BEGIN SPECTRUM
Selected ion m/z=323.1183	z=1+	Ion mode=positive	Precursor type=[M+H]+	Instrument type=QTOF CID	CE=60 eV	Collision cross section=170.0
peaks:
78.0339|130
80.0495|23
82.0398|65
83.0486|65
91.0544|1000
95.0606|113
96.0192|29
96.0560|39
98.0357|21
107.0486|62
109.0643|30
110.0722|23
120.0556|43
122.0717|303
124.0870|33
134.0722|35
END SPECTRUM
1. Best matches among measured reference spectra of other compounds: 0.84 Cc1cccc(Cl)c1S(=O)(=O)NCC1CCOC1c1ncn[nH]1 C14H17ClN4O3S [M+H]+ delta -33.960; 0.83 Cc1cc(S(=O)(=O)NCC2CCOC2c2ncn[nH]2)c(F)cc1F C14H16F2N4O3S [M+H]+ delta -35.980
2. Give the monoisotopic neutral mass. 322.1100
3. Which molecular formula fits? C14H18N4O3S
4. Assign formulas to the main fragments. 134.0722 C7H8N3+; 122.0717 C6H8N3+; 120.0556 C6H6N3+; 96.0560 C4H6N3+; 91.0544 C7H7+; 83.0486 C5H7O+; 82.0398 C3H4N3+; 78.0339 C5H4N+
5. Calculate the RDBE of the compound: 8
6. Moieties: sulfonamide; benzene ring
7. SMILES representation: Cc1ccccc1S(=O)(=O)NCC1CCOC1c1ncn[nH]1
